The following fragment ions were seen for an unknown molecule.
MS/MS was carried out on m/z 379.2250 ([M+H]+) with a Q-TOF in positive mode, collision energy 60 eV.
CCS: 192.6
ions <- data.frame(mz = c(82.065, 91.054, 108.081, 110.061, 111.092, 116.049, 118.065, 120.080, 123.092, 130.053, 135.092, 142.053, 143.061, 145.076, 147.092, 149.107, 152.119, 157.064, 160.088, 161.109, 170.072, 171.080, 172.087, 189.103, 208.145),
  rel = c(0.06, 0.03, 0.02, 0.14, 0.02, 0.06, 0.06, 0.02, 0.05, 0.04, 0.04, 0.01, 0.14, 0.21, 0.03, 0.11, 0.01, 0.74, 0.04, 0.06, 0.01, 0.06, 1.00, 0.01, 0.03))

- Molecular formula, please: C21H26N6O
- Tentative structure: Cc1nn(C)c(C)c1C1C(CNc2ncnc3c(C)cccc23)CC(=O)N1C
